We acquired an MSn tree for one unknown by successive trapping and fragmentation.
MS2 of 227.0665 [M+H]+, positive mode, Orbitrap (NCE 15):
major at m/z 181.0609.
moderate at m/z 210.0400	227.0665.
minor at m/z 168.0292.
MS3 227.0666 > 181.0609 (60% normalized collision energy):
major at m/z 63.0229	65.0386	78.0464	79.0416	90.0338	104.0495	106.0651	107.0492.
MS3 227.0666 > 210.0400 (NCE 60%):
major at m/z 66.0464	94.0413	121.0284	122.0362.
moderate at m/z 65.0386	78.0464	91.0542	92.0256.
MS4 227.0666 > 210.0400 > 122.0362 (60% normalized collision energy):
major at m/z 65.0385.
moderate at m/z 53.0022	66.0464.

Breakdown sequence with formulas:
C9H11N2O5+ -(CH2O2)-> C8H9N2O3+
C9H11N2O5+ -(H3N)-> C9H8NO5+ -(C2H2NO3)-> C7H6O2+
formula	C9H10N2O5
smiles	NC(Cc1ccc(O)c([N+](=O)[O-])c1)C(=O)O
name	3-Nitro-L-tyrosine
